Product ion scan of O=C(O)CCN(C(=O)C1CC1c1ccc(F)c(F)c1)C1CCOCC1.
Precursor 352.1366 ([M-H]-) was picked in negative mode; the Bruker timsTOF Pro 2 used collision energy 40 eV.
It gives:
Dominant [above 30% of base peak]: [153.0516 [C9H7F2-], 280.1141 [C18H15FNO-]]
Intermediate [5-30%]: [151.0347 [C9H5F2-], 250.1061 [C14H14F2NO-]]
Minor [below 5%]: [172.0974 [C8H14NO3-]]
CCS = 194.0
